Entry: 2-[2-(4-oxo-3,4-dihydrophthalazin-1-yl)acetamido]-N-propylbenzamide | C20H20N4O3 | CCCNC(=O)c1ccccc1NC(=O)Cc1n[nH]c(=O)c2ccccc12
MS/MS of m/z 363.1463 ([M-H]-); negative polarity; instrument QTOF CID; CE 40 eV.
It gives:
Major [> 30 %]:
92.051 [C6H6N-], 159.056 [C9H7N2O-], 161.036 [C8H5N2O2-], 177.103 [C10H13N2O-], 203.083 [C11H11N2O2-]
Moderate [5–30 %]:
102.035 [C7H4N-], 118.030 [C7H4NO-], 132.046 [C8H6NO-], 185.035 [C10H5N2O2-]
Ion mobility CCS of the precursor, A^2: 186.6
